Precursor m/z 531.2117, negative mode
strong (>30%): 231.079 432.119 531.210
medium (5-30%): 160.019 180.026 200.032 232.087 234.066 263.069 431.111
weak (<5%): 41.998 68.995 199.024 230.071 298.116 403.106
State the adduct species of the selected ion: [M-H]-
Candidate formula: C29H27F3N6O
Label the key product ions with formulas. 263.069 C15H10F3O-, 232.087 C15H10N3-
Annotated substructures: amide, tertiary amine, benzene ring, pyridine, piperazine, pyrazole, trifluoromethyl
Which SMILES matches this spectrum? Cc1ccc(C(=O)Nc2ccc(CN3CCN(C)CC3)c(C(F)(F)F)c2)cc1C#Cc1cnc2[nH]ncc2c1
Which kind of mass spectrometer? Orbitrap ID-X
Energy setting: merged NCE 20/45/60
